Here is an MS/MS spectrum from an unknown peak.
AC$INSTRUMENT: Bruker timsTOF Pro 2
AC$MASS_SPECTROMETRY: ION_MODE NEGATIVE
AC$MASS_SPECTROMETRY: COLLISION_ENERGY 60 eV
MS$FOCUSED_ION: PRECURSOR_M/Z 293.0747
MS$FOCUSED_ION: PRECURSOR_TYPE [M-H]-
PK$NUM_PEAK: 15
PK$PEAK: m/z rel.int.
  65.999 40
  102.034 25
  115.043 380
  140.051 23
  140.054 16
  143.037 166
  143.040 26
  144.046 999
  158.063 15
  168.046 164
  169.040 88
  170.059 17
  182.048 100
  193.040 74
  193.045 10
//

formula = C14H12F2N2O3
groups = amide, alcohol, benzene ring, pyridine
name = 2-[3-(difluoromethyl)-3-hydroxyazetidine-1-carbonyl]-1,4-dihydroquinolin-4-one
smiles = O=C(c1cc(=O)c2ccccc2[nH]1)N1CC(O)(C(F)F)C1
